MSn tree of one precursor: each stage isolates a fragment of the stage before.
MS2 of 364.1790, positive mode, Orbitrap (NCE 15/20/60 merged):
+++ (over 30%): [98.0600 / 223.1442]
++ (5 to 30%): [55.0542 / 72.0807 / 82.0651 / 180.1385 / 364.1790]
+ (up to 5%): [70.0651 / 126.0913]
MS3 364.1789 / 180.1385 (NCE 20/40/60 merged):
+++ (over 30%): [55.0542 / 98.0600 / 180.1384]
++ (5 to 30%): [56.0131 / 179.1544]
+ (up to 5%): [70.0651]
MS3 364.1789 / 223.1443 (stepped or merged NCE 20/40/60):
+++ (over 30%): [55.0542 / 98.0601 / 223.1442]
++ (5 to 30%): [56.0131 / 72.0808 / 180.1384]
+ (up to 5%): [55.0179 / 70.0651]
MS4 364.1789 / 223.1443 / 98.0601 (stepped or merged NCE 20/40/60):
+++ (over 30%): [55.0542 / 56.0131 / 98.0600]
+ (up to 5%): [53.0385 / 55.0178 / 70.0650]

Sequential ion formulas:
C19H27ClN3O2+, minus C8H9ClN2O gives C11H18NO+
C19H27ClN3O2+, minus C7H8ClN gives C12H19N2O2+, minus C7H11NO gives C5H8NO+
Which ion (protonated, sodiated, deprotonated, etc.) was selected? [M+H]+. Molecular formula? C19H26ClN3O2. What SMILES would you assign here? Cc1ccc(Cl)cc1NC(=O)N1CCC(CC(=O)N2CCCC2)CC1. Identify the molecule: N-(5-CHLORO-2-METHYLPHENYL)-4-[2-OXO-2-(PYRROLIDIN-1-YL)ETHYL]PIPERIDINE-1-CARBOXAMIDE.
